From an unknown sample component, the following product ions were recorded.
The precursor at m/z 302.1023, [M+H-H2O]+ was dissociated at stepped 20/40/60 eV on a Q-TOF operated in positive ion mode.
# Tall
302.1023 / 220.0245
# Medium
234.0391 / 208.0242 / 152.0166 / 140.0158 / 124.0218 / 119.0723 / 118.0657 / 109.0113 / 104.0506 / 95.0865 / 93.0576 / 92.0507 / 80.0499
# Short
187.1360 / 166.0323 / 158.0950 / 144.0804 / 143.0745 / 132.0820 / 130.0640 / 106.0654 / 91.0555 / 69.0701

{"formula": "C14H19F2NO3S", "smiles": "O=S(=O)(c1ccccc1NCC(O)C1CCCC1)C(F)F"}
